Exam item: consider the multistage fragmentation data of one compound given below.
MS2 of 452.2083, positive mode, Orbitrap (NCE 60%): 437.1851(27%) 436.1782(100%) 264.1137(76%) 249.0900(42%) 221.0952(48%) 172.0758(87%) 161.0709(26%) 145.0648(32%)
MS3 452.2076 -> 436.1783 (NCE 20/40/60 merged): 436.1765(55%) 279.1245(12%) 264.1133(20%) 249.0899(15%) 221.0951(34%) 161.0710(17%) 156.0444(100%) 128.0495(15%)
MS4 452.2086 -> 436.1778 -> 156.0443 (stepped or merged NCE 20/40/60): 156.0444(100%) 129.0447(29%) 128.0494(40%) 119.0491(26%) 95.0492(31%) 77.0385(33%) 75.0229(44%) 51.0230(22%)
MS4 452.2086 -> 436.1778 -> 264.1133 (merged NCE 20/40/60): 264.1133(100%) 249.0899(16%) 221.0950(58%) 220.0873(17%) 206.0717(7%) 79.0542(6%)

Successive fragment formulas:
C27H26N5O2+ -(CH4)-> C26H22N5O2+ -(C16H16N4O)-> C10H6NO+
C27H26N5O2+ -(CH4)-> C26H22N5O2+ -(C10H8N2O)-> C16H14N3O+
Which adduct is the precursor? [M+H]+
Empirical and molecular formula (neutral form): C27H25N5O2
2D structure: COc1ccc2c(Nc3cc(NC(=O)c4cccc(C(C)(C)C#N)c4)ccc3C)ncnc2c1
